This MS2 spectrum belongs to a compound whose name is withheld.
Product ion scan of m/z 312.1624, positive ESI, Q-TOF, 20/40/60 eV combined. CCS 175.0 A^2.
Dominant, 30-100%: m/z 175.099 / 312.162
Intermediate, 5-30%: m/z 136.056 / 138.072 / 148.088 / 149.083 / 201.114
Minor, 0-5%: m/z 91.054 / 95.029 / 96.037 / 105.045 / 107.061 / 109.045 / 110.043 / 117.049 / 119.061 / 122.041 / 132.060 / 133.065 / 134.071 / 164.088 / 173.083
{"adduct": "[M+H]+", "fragments": "201.114 C11H13N4+; 175.099 C9H11N4+; 138.072 C8H9FN+", "formula": "C17H18FN5", "rdbe": "11", "name": "3-[4-(4-fluorophenyl)piperazin-1-yl]-5,6-dimethylpyridazine-4-carbonitrile", "smiles": "Cc1nnc(N2CCN(c3ccc(F)cc3)CC2)c(C#N)c1C"}
